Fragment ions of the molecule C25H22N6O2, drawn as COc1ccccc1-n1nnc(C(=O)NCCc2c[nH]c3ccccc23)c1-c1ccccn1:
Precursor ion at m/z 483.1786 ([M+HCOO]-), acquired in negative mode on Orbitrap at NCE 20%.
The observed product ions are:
    44.9976 <0.971>
    209.0713 <0.073>
    237.0762 <0.058>
    241.1086 <0.341>
    437.1731 <1.000>
